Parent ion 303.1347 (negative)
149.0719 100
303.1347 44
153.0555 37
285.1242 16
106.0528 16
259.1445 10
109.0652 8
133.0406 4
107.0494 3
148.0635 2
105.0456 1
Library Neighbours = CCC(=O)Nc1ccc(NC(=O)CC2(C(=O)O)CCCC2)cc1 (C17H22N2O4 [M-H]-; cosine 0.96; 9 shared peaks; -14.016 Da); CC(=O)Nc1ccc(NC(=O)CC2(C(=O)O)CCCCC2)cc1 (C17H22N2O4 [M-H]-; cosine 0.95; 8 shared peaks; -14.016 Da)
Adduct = [M-H]-
Formula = C16H20N2O4
Fragments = 285.1242 C16H17N2O3-; 259.1445 C15H19N2O2-; 153.0555 C8H9O3-; 149.0719 C8H9N2O-; 109.0652 C7H9O-
Neutral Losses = H2O (water) to 285.1242, CO2 (carbon dioxide) to 259.1445
Smiles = CC(=O)Nc1ccc(NC(=O)CC2(C(=O)O)CCCC2)cc1
Instrument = Bruker timsTOF Pro 2
Collision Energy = 20/40/60 eV combined
Ccs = 178.0
